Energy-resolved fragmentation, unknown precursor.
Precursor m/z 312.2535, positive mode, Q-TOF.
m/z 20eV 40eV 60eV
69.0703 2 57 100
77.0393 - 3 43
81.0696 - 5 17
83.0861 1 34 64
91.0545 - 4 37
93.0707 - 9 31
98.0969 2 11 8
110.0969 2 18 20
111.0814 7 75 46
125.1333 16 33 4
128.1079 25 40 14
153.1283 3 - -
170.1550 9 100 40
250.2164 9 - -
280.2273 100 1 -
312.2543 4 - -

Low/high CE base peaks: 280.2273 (C17H30NO2+) / 69.0703 (C5H9+).
Q: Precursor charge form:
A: [M+H]+
Q: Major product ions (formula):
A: 280.2273 C17H30NO2+, 170.1550 C10H20NO+, 128.1079 C7H14NO+, 125.1333 C9H17+, 111.0814 C7H11O+, 110.0969 C7H12N+, 98.0969 C6H12N+, 93.0707 C7H9+
Q: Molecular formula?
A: C18H33NO3
Q: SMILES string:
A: COC1(C(C)NC(=O)C2CC(C)CC(C)(C)C2)CCOCC1
